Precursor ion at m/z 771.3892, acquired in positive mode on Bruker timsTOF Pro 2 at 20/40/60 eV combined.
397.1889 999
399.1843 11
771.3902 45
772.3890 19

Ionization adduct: [2M+Na]+. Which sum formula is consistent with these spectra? C24H26N2O2. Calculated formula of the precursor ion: C48H52N4NaO4+.
